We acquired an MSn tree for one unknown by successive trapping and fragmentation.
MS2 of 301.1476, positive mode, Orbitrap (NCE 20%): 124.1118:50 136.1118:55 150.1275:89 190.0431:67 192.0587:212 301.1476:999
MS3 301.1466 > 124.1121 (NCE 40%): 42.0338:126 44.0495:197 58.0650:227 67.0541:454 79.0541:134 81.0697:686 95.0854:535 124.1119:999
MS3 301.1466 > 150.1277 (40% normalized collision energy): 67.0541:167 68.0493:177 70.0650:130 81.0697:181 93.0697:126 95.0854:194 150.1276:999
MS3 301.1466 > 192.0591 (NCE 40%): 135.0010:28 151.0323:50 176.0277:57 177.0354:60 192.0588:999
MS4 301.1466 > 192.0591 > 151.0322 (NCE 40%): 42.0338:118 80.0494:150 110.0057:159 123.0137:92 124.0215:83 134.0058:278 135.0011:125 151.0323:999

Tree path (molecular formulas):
C16H21N4S+ -(C8H7N3S)-> C8H14N+
C16H21N4S+ -(C6H5N3S)-> C10H16N+
C16H21N4S+ -(C7H11N)-> C9H10N3S+ -(C2H3N)-> C7H7N2S+
Question: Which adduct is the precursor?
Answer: [M+H]+
Question: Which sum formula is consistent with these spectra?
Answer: C16H20N4S
Question: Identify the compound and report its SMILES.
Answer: c1nc(N2CC(N3CC4CCCC4C3)C2)c2ccsc2n1
